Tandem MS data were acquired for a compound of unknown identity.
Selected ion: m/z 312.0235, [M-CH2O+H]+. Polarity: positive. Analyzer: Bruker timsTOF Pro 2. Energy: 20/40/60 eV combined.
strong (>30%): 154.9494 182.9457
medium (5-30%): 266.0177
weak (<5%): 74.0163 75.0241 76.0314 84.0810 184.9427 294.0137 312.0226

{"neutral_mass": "341.0263", "fragments": "266.0177 C12H13BrNO+, 182.9457 C7H4BrO+, 154.9494 C6H4Br+", "formula": "C14H16BrNO4", "smiles": "COc1ccc(Br)c(C(=O)NC(C)(C(=O)O)C2CC2)c1"}
